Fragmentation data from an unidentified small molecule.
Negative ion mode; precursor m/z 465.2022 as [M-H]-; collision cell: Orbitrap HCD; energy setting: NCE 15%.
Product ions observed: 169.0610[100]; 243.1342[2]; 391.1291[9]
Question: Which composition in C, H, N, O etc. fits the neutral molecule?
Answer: C26H30N2O6
Question: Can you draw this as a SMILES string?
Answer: CC(C)(C)OC(=O)NC1(C(=O)O)CCN(C(=O)OCC2c3ccccc3-c3ccccc32)CC1
